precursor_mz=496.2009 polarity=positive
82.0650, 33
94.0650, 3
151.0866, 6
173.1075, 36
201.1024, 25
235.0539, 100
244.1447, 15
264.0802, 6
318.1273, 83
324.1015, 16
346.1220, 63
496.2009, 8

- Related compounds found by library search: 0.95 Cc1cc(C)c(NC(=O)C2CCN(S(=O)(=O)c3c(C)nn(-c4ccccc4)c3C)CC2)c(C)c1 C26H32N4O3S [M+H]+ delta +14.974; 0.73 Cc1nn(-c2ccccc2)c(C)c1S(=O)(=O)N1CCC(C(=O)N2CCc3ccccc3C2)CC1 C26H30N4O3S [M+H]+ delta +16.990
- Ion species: [M+H]+
- Possible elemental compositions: C25H29N5O4S (-0.8 ppm), C14H34FN7O7S2 (-1.8 ppm), C16H28F2N9O5P (+3.5 ppm); 139 CHNOPSFCl formulas within 5 ppm
- Anyone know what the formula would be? C25H29N5O4S
- PRECURSOR_FORMULA: C25H30N5O4S+
- Annotate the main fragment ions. 346.1220 C17H20N3O3S+; 324.1015 C14H18N3O4S+; 318.1273 C16H20N3O2S+; 244.1447 C14H18N3O+; 235.0539 C11H11N2O2S+; 201.1024 C12H13N2O+; 173.1075 C11H13N2+; 82.0650 C5H8N+
- Structure, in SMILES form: CC(=O)Nc1ccc(NC(=O)C2CCN(S(=O)(=O)c3c(C)nn(-c4ccccc4)c3C)CC2)cc1
- Compound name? 1-[(3,5-DIMETHYL-1-PHENYL-1H-PYRAZOL-4-YL)SULFONYL]-N-(4-ACETAMIDOPHENYL)PIPERIDINE-4-CARBOXAMIDE
- MS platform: Orbitrap ID-X
- Which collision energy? NCE 30%
